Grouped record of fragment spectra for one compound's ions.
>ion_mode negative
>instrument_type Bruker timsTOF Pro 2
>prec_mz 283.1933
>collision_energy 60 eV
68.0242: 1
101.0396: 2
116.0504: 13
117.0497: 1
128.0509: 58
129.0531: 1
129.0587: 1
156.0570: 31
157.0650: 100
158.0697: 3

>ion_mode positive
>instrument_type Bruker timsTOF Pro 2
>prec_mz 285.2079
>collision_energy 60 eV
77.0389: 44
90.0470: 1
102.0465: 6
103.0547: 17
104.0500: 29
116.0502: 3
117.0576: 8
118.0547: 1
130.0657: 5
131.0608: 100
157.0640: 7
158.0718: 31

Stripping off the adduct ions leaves 284.2006 from 283.1933 as [M-H]-; 284.2006 from 285.2079 as [M+H]+.
Formula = C17H24N4
Fragments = from the [M-H]- precursor, 157.0650 C9H7N3-; 156.0570 C9H6N3-; 116.0504 C8H6N-
Smiles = c1ccccc1C(NC1CCCCCCC1)c1nnc[nH]1
